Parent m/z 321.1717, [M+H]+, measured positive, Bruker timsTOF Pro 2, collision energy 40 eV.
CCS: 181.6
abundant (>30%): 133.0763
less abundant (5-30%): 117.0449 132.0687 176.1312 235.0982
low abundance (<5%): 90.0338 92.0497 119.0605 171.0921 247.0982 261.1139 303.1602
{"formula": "C19H20N4O", "groups": "amide, aniline nitrogen, nitrile, benzene ring, pyridine", "smiles": "Cc1nc(C(=O)N2CC(C(C)C)Nc3ccccc32)ccc1C#N"}
